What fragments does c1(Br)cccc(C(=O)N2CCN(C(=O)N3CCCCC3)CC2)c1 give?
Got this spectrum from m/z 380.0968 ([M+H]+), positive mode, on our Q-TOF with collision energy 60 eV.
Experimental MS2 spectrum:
69.0703(594) "C5H9+"
76.0299(46) "C6H4+"
84.0813(49) "C5H10N+"
112.0761(544) "C6H10NO+"
154.9493(1000) "C6H4Br+"
182.9449(522) "C7H4BrO+"
CCS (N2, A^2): 177.3
